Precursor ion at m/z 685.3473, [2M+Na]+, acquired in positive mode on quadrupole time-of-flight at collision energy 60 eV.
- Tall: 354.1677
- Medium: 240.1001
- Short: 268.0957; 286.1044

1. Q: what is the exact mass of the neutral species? 331.1784
2. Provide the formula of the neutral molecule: C19H25NO4
3. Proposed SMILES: O=C(O)C1CCCN(C(=O)C(OC2CCCC2)c2ccccc2)C1
